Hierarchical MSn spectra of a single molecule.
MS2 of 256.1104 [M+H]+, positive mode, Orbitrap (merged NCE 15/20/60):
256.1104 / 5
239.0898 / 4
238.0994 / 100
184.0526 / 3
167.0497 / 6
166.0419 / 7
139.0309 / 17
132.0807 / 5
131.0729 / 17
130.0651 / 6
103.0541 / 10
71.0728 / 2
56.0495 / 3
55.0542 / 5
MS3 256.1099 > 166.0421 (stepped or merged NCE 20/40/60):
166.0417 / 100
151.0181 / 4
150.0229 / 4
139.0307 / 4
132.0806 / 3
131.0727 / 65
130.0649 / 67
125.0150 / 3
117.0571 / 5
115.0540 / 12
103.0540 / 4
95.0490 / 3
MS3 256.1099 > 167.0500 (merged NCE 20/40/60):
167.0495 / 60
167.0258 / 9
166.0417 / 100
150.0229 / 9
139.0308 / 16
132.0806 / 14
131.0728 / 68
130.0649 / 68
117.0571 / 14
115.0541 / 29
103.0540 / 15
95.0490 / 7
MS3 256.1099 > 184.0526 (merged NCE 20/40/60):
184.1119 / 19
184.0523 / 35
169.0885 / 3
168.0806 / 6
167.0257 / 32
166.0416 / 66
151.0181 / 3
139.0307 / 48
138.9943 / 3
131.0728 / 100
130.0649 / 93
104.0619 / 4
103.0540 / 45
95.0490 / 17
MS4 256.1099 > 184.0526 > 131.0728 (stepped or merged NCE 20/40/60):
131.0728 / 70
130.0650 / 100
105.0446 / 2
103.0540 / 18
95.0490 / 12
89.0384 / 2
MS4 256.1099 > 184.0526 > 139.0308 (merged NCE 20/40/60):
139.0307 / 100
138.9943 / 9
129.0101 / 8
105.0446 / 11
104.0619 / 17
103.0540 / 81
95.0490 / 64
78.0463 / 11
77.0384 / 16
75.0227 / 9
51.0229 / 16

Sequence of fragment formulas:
C13H19ClNO2+ -(C4H10O2)-> C9H9ClN+
C13H19ClNO2+ -(C4H8O)-> C9H11ClNO+ -(ClH2O)-> C9H9N+
C13H19ClNO2+ -(C4H8O)-> C9H11ClNO+ -(CH3NO)-> C8H8Cl+
{"formula": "C13H18ClNO2", "smiles": "CC1NC(C)(C)COC1(O)c1cccc(Cl)c1", "name": "Radafaxine"}
